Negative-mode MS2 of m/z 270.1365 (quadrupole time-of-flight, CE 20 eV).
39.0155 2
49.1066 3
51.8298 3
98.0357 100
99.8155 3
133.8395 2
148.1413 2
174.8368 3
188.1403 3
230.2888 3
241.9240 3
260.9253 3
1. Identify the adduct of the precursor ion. [M-H]-
2. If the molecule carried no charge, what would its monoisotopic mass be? 271.1433
3. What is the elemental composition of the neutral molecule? C14H17N5O
4. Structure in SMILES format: c1ccc2c(c1)CCCC2CNC(=O)Cn1cnnn1
